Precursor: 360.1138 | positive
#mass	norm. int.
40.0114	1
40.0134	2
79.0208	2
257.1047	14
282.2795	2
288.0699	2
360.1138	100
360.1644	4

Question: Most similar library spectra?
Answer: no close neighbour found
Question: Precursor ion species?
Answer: [M+Na]+
Question: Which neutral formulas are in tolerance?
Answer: C19H19N3OS (-0.9 ppm), C11H23N5O3S2 (+1.0 ppm), C8H19ClF3N7O2 (+1.5 ppm); 28 CHNOPSFCl formulas within 5 ppm
Question: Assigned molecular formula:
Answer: C19H19N3OS
Question: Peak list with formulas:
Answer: 257.1047 C16H14N2Na+
Question: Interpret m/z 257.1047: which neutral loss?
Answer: C3H5NOS
Question: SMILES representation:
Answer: CNC(=O)CSc1ncc(-c2ccccc2)n1-c1ccccc1C
Question: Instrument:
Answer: Orbitrap ID-X
Question: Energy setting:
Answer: NCE 20%
